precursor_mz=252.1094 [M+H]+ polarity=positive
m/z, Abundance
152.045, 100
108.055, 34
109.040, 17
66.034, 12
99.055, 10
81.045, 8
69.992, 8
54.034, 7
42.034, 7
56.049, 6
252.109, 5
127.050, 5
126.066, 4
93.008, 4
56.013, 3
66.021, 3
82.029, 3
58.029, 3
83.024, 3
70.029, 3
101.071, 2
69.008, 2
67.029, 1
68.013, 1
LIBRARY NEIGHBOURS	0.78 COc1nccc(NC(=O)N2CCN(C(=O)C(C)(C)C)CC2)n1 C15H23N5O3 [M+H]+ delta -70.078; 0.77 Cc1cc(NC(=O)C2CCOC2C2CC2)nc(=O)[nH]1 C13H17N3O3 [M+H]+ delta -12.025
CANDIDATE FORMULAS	C10H13N5O3 (+1.1 ppm), C8H15F2N5S (+2.0 ppm), C10H21NO2S2 (+3.0 ppm), C7H14FN5O4 (-3.4 ppm)
FORMULA	C10H13N5O3
FRAGMENTS	152.045 C6H6N3O2+, 109.040 C5H5N2O+, 108.055 C5H6N3+, 99.055 C4H7N2O+, 66.034 C4H4N+
GROUPS	lactam, methoxy, urea, piperazine, pyrimidine
SMILES	COc1nccc(NC(=O)N2CCNC(=O)C2)n1
INSTRUMENT	Orbitrap ID-X, MSn scans merged into one pseudo-MS2
COLLISION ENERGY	stepped or merged NCE 20/30/40/60
